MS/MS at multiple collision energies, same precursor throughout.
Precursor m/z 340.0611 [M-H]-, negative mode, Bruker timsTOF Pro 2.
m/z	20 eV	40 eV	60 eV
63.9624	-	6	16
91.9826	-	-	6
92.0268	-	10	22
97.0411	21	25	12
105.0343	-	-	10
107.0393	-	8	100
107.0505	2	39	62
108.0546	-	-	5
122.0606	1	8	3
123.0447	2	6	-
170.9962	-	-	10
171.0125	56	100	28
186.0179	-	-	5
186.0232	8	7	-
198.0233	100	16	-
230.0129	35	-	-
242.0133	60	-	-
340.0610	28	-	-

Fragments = 242.0133 C9H8NO5S-, 230.0129 C8H8NO5S-, 198.0233 C8H8NO3S-, 171.0125 C7H7O3S-, 107.0505 C7H7O-, 105.0343 C7H5O-, 97.0411 C4H5N2O-, 92.0268 C4H2N3-
Formula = C13H15N3O6S
Smiles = COc1cc(S(=O)(=O)NCCc2nc(C)no2)ccc1C(=O)O
